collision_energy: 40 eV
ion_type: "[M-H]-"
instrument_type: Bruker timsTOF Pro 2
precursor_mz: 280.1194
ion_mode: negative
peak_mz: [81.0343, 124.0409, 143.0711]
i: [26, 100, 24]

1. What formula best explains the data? C14H19NO5
2. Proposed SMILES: o1c(C)ccc1C(=O)NCC(C(=O)O)C1CCOCC1
